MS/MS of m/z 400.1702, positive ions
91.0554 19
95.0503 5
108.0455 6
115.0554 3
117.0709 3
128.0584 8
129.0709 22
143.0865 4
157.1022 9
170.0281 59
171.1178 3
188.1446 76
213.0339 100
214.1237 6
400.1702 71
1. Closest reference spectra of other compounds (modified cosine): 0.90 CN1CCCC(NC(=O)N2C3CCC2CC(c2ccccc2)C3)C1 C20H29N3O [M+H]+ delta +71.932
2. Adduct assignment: [M+H]+
3. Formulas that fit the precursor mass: C12H26ClN7O6 (-1.0 ppm), C19H19F2N7O (+2.5 ppm), C21H25N3O3S (+3.2 ppm); 108 CHNOPSFCl formulas within 10 ppm
4. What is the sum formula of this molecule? C21H25N3O3S
5. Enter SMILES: CS(=O)(=O)c1cccnc1CNC(=O)N1CC(c2ccccc2)C2(CCC2)C1
6. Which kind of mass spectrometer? Bruker timsTOF Pro 2
7. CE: 20/40/60 eV combined
8. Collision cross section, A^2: 199.5
